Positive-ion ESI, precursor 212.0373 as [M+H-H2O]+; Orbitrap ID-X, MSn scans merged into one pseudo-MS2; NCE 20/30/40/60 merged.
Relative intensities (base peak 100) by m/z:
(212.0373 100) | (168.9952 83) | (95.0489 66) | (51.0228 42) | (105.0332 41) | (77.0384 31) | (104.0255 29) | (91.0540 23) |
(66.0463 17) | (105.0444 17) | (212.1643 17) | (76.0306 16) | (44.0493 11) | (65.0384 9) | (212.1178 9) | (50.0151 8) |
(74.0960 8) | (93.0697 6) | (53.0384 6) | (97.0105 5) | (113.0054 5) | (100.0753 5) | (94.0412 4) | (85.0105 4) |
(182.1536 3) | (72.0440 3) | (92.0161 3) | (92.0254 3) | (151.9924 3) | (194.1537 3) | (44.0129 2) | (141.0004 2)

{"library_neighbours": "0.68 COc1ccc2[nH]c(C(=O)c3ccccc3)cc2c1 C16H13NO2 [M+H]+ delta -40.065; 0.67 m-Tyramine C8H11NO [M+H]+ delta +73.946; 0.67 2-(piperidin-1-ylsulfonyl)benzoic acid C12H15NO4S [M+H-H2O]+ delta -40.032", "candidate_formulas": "C9H11NO4S (-1.3 ppm), C10H4FN5O (+2.6 ppm), C6H9F2NO6 (+3.5 ppm); 8 CHNOPSFCl formulas within 5 ppm", "formula": "C9H11NO4S", "fragments": "168.9952 C7H5O3S+; 105.0332 C7H5O+; 104.0255 C7H4O+; 97.0105 C5H5S+; 95.0489 C6H7O+; 77.0384 C6H5+; 76.0306 C6H4+; 44.0493 C2H6N+", "smiles": "CN(C)S(=O)(=O)c1ccccc1C(=O)O"}
